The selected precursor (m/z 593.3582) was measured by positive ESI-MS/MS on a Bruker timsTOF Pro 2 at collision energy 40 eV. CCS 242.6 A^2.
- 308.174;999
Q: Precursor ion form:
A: [2M+Na]+
Q: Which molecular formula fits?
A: C17H23N3O
Q: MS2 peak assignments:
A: 308.174 C17H23N3NaO+
